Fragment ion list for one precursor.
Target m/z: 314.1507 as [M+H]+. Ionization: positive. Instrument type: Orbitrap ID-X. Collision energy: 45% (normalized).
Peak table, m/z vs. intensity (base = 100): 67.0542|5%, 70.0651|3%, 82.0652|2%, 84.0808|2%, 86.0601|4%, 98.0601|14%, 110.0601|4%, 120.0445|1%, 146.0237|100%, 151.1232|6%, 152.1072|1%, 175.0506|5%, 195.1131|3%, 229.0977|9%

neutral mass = 313.1426
precursor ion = C17H20N3O3+
fragments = 229.0977 C13H13N2O2+, 175.0506 C9H7N2O2+, 151.1232 C9H15N2+, 146.0237 C8H4NO2+, 98.0601 C5H8NO+
formula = C17H19N3O3
smiles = O=C(c1cc2ncccc2o1)N1CCCC(N2CCCC2=O)C1
